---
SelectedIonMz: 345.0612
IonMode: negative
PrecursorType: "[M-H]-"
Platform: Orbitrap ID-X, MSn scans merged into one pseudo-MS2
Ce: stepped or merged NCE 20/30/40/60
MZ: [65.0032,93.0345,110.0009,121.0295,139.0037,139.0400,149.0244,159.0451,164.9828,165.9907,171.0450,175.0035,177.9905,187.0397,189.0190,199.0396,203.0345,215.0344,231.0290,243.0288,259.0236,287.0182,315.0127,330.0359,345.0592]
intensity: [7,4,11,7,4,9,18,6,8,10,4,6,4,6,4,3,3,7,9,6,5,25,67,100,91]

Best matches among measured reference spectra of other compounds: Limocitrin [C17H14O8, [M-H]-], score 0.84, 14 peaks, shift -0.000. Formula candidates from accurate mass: C17H14O8 (-1.1 ppm), C15H14ClF3N2O2 (-3.2 ppm), C16H17F3OS2 (+3.4 ppm), C9H20FN4O3PS2 (-4.0 ppm), C14H15FO9 (-4.4 ppm); 61 CHNOPSFCl formulas within 5 ppm. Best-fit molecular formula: C17H14O8. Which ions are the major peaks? 315.0127 C15H7O8-; 287.0182 C14H7O7-; 187.0397 C11H7O3-. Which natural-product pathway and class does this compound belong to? Shikimates and Phenylpropanoids / Flavonoids. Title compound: Axillarin. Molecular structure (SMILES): c1(O)c(OC)c(O)cc2oc(-c3ccc(O)c(O)c3)c(OC)c(=O)c12. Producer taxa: Artemisia annua, Iva hayesiana, Iva axillaris, Francoeuria undulata and 55 more.
